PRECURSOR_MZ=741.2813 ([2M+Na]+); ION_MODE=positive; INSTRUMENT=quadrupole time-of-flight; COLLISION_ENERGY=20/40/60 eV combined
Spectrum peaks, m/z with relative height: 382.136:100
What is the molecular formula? C16H20F3N3O3.
